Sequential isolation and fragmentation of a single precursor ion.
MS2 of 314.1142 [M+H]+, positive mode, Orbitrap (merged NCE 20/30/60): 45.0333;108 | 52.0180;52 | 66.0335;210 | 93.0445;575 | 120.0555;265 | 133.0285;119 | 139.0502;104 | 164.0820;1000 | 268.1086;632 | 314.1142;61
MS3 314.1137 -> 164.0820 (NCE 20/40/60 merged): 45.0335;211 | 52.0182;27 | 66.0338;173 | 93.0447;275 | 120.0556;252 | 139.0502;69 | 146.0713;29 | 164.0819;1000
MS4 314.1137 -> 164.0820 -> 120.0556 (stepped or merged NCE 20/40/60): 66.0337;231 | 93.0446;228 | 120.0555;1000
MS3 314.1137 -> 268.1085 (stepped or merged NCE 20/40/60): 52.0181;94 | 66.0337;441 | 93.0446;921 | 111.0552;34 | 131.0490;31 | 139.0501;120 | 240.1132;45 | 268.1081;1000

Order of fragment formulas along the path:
C16H16N3O4+ -(C8H6O3)-> C8H10N3O+ -(C2H4O)-> C6H6N3+
C16H16N3O4+ -(CH2O2)-> C15H14N3O2+
{"formula": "C16H15N3O4", "smiles": "Cc1cc(C(=O)N2CCOc3ccccc3C2C(=O)O)ncn1"}
